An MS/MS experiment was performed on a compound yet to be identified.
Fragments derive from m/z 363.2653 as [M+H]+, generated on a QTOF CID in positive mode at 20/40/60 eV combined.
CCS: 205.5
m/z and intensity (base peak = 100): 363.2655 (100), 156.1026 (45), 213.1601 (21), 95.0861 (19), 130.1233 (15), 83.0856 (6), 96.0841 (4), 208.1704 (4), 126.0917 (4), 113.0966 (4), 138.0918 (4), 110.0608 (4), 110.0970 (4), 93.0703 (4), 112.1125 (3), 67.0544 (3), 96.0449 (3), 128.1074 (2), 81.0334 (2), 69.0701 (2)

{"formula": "C21H34N2O3", "smiles": "CC(COc1ccc(C(C)(C)C)cc1)NC(=O)N1CC(C)C(C)(CO)C1", "name": "N-[1-(4-tert-butylphenoxy)propan-2-yl]-3-(hydroxymethyl)-3,4-dimethylpyrrolidine-1-carboxamide"}
